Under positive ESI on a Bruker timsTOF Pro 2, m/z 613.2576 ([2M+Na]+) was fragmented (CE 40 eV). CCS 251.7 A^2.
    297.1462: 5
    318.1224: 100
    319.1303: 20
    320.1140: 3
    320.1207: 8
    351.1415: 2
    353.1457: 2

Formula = C16H22ClNO2
Fragments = 318.1224 C16H22ClNNaO2+
